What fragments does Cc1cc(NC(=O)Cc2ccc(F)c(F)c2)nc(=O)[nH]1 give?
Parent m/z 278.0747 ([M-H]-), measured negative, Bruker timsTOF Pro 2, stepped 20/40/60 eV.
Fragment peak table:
81.046 14 C4H5N2-
124.051 100 C5H6N3O-
127.036 3 C7H5F2-
153.015 15 C8H3F2O-
278.074 25 C13H10F2N3O2-
CCS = 163.6
